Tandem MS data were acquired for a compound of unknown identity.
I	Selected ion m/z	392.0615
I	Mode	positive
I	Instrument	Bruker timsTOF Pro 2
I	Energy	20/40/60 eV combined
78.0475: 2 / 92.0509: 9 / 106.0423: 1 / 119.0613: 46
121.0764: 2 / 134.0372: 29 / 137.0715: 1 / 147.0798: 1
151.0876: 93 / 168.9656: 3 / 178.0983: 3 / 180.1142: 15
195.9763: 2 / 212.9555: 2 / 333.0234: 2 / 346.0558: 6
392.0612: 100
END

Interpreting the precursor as [M+H]+ gives M = 392.0615 - 1.0073, i.e. 391.0542 Da.
The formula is C17H18BrN3O3 (+2.7 ppm, RDBE 10).
Key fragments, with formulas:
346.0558 C16H17BrN3O+, loss of formic acid (or H2O + CO) (CH2O2)
180.1142 C9H14N3O+, loss of C8H5BrO2
151.0876 C8H11N2O+, loss of C9H8BrNO2
119.0613 C7H7N2+, loss of C10H12BrNO3
Hence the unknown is O(C)Cc1ncc2c(n1)CCN(C(C(=O)O)c1cccc(Br)c1)C2, corresponding to C17H18BrN3O3.
The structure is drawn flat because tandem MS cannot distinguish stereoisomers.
